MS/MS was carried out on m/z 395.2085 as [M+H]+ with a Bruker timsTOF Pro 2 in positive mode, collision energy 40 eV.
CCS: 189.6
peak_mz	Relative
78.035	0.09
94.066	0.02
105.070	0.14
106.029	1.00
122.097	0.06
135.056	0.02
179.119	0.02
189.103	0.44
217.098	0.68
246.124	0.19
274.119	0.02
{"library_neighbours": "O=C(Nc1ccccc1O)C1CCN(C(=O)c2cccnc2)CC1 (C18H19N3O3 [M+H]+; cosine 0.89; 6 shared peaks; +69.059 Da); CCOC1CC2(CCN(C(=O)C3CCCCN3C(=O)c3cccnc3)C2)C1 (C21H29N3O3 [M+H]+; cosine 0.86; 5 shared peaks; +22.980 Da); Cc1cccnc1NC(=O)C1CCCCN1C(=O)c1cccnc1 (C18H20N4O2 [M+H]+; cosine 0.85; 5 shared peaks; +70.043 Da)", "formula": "C22H26N4O3", "groups": "amide, benzene ring, pyridine, piperidine", "smiles": "O=C(CNC(=O)C1CCCN(C(=O)c2ccncc2)C1)NCCc1ccccc1"}
